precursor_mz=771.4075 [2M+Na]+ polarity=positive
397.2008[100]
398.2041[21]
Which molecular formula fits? C23H26N4O. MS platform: Bruker timsTOF Pro 2. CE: 40 eV. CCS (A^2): 291.2.
